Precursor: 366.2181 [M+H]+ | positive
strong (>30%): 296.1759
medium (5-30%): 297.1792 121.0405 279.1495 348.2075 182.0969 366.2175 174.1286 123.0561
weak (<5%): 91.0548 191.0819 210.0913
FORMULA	C22H27N3O2
DIAGNOSTIC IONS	91.0548 = benzyl/tropylium
SMILES	CC(C)C(=O)Nc1cc(C(=O)N2CCCC2CCc2ccccc2)ccn1
INSTRUMENT	Bruker timsTOF Pro 2
COLLISION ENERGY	40 eV
CCS	188.2
